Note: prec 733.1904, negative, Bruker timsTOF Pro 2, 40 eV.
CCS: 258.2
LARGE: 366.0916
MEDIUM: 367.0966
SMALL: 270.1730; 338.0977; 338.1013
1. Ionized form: [2M-H]-
2. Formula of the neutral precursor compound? C19H17N3O3S
